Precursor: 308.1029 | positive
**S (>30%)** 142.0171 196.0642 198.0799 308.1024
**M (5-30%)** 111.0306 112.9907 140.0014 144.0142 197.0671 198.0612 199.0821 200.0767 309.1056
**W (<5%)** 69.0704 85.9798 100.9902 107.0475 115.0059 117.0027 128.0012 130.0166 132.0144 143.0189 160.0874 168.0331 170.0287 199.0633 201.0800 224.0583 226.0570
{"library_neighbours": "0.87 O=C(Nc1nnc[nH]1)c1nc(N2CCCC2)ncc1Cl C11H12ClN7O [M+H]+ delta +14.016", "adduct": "[M+H]+", "neutral_mass": "307.0948", "candidate_formulas": "C9H14F5N3O3 (+0.3 ppm), C13H17F3NO2P (+2.4 ppm), C12H14ClN7O (+2.6 ppm); 49 CHNOPSFCl formulas within 10 ppm", "formula": "C12H14ClN7O", "fragments": "198.0799 C9H13ClN3+; 196.0642 C9H11ClN3+; 142.0171 C5H5ClN3+; 140.0014 C5H3ClN3+; 130.0166 C4H5ClN3+; 115.0059 C4H4ClN2+; 112.9907 C4H2ClN2+; 111.0306 C3H3N4O+", "smiles": "O=C(Nc1nnc[nH]1)c1nc(N2CCCCC2)ncc1Cl", "instrument": "Bruker timsTOF Pro 2", "collision_energy": "20/40/60 eV combined", "ccs": "168.9"}
